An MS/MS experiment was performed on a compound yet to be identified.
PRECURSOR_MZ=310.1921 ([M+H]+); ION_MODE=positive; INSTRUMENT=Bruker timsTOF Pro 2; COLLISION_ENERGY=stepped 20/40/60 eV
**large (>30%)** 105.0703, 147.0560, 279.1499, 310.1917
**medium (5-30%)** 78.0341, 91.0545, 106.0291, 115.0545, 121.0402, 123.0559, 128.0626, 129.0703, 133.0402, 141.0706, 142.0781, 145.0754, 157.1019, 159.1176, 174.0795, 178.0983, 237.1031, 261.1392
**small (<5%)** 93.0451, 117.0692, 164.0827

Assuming [M+H]+, subtracting the adduct gives 310.1921 - 1.0073 = 309.1848 Da for the neutral.
With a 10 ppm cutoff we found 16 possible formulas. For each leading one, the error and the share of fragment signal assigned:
C11H25ClFN7 +1.4 ppm, 63%
C16H24FN3O2 -1.4 ppm, 88%
C19H23N3O +2.3 ppm, 94%
C16H27N3OS -8.6 ppm, 62%
Top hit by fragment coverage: C19H23N3O [+2.3 ppm, RDBE 10]
With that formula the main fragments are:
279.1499 C18H19N2O+, loss of methylamine (CH5N)
237.1031 C15H13N2O+, loss of C4H11N
178.0983 C9H12N3O+, loss of C10H12
147.0560 C8H7N2O+, loss of C11H17N
142.0781 C11H10+, loss of C8H14N3O
129.0703 C10H9+, loss of C9H15N3O
106.0291 C6H4NO+, loss of C13H20N2
105.0703 C8H9+, loss of C11H15N3O
78.0341 C5H4N+, loss of C14H20N2O
Final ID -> C1C(c2ccccc2C)CN(c2ncccc2C(=O)NC)C1C | C19H23N3O
Stereo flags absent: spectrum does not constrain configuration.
